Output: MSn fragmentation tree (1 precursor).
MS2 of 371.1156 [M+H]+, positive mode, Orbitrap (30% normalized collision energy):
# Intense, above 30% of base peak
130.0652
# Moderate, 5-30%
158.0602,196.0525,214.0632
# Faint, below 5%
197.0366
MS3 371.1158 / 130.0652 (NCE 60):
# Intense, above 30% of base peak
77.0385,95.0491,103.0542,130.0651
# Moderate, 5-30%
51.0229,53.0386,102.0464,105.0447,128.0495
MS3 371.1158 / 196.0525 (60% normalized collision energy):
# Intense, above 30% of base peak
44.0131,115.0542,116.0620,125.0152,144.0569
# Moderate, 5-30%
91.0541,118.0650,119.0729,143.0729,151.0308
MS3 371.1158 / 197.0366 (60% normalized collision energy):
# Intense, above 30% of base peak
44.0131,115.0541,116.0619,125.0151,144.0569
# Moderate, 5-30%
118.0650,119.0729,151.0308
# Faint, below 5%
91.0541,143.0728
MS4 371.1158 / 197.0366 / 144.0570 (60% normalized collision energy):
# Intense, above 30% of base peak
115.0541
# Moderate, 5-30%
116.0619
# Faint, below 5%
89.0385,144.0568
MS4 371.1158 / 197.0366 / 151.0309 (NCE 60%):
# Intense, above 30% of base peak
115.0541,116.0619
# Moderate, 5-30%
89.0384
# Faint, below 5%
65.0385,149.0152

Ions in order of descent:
C20H20ClN2O3+, minus C11H12ClNO3 gives C9H8N+
C20H20ClN2O3+, minus C10H9NO2 gives C10H11ClNO+
C20H20ClN2O3+, minus C10H10N2O gives C10H10ClO2+, minus ClH2O gives C10H8O+
C20H20ClN2O3+, minus C10H10N2O gives C10H10ClO2+, minus CH2O2 gives C9H8Cl+
What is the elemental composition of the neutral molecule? C20H19ClN2O3. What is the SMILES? O=C(O)CC(CNC(=O)Cc1c[nH]c2ccccc12)c1ccc(Cl)cc1.
